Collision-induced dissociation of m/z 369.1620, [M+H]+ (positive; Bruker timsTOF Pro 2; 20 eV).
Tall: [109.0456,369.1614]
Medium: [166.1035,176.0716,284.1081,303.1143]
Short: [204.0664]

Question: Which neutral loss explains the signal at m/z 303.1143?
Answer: C5H6
Question: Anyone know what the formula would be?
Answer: C21H21FN2O3
Question: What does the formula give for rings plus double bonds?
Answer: 12
Question: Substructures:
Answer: amide; imide; benzene ring; aryl fluoride
Question: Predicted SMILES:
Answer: O=C1C2C3C=CC(C3)C2C(=O)N1CC(=O)N(Cc1ccc(F)cc1)C1CC1
Question: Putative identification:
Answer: N-cyclopropyl-2-{3,5-dioxo-4-azatricyclo[5.2.1.0,2,6]dec-8-en-4-yl}-N-[(4-fluorophenyl)methyl]acetamide
